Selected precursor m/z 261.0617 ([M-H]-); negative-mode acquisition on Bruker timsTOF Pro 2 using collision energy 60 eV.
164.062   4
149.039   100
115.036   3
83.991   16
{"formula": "C12H11FN4S", "fragments": "164.062 C8H7FN3-, 83.991 C3H2NS-", "groups": "benzene ring, imidazole, thiazole, aryl fluoride", "smiles": "c1(CNc2nc3c(F)cccc3n2C)cscn1", "name": "4-fluoro-1-methyl-N-[(1,3-thiazol-4-yl)methyl]-1H-1,3-benzodiazol-2-amine"}
